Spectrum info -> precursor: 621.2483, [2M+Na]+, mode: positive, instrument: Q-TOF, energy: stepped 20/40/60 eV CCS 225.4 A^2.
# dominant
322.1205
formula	C13H21N3O3S
